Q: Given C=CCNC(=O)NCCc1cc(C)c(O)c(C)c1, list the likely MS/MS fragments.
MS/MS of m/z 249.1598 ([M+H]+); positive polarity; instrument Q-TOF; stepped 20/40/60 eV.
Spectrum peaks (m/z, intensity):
m/z: 149.0978 Int.: 100
m/z: 91.0549 Int.: 12
m/z: 105.0708 Int.: 12
m/z: 121.1022 Int.: 8
m/z: 116.0628 Int.: 7
m/z: 115.0553 Int.: 6
m/z: 77.0395 Int.: 5
m/z: 131.0865 Int.: 5
m/z: 79.0551 Int.: 3
m/z: 134.0735 Int.: 3
m/z: 103.0549 Int.: 3
m/z: 133.0660 Int.: 3
Ion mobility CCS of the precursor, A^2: 156.6
